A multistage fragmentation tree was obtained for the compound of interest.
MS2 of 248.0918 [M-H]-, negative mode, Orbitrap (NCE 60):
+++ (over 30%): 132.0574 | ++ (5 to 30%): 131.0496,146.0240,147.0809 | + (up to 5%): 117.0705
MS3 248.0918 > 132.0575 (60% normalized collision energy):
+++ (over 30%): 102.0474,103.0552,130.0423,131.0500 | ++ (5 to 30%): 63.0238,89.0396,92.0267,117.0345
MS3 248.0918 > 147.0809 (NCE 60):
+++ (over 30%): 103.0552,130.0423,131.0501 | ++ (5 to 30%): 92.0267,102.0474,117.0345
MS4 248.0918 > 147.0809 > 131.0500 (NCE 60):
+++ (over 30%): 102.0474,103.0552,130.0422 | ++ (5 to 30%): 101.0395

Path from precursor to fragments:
C13H14NO4- -(C4H6NO3)-> C9H8O-
C13H14NO4- -(C3H3NO3)-> C10H11O- -(CH4)-> C9H7O-
{"formula": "C13H15NO4", "name": "2-(3-methoxyphenyl)-1-methyl-5-oxopyrrolidine-3-carboxylic acid", "smiles": "COc1cccc(C2C(C(=O)O)CC(=O)N2C)c1"}
